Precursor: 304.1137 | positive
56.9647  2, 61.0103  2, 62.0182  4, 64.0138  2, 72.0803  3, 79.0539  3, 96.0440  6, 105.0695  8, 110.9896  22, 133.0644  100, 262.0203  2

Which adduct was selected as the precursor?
[M+H]+
What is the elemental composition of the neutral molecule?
C17H15F2NO2
What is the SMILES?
O=C(CCc1ccc2c(c1)CCO2)Nc1cc(F)ccc1F
Which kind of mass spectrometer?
Orbitrap ID-X
Collision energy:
NCE 60
